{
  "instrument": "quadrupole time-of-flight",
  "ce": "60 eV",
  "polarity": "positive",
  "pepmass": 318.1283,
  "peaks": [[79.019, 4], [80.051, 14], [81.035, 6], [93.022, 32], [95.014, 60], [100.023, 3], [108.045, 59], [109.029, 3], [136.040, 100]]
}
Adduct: [M+H]+
Formula: C16H19N3O2S
Smiles: COc1ccc(C(=O)N2CCCCC2c2nc(C)cs2)cn1
